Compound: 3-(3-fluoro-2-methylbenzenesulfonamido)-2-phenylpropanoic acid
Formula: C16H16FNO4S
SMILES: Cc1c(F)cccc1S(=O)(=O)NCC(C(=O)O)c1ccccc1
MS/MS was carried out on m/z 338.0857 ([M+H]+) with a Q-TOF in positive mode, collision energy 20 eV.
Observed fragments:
133.063 / 16 C9H9O+
133.067 / 14
186.093 / 12
194.054 / 23
242.070 / 15
292.077 / 11 C15H15FNO2S+
306.069 / 100
306.083 / 47
CCS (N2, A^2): 182.9
